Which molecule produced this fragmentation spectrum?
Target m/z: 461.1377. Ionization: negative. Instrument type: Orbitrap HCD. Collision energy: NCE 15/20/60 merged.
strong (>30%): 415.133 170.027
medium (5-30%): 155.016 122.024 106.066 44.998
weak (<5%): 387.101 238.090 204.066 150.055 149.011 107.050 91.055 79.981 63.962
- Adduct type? [M+HCOO]-
- Give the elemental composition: C21H24N2O5S
- Inferred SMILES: Cc1ccc(S(=O)(=O)N2CCC(C(=O)Nc3ccc4c(c3)OCCO4)CC2)cc1
